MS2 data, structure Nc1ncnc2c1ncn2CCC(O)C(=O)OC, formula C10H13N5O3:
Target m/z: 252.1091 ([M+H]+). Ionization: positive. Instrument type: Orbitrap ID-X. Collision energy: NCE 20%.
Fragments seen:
Big peaks [over 30%] | 117.0543 [C5H9O3+], 252.1094 [C10H14N5O3+]
Mid-size peaks [5 to 30%] | 136.0616 [C5H6N5+]
Small peaks [up to 5%] | 150.0772 [C6H8N5+], 192.0879 [C8H10N5O+]
